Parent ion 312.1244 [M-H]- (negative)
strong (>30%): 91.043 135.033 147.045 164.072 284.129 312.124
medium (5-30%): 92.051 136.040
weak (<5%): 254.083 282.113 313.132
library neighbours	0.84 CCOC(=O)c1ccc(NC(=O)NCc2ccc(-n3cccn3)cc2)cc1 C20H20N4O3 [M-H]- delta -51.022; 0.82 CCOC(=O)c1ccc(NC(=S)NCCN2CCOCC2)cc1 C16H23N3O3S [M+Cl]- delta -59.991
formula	C18H19NO4
smiles	CCOC(=O)c1ccc(N2C(=O)C3CC=C(C)CC3C2=O)cc1
name	ethyl 4-(5-methyl-1,3-dioxo-2,3,3a,4,7,7a-hexahydro-1H-isoindol-2-yl)benzoate
instrument	Bruker timsTOF Pro 2
collision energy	20/40/60 eV combined
ccs	180.8
